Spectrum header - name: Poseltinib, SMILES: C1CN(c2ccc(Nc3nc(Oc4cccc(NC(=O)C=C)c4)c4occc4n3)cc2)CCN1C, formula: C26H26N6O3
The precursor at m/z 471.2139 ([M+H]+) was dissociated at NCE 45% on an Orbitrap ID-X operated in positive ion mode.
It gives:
strong (>30%): 58.0650 [C3H8N+] 70.0649 [C4H8N+] 72.0806 [C4H10N+]
medium (5-30%): 164.0701 [C9H10NO2+] 414.1566 [C23H20N5O3+]
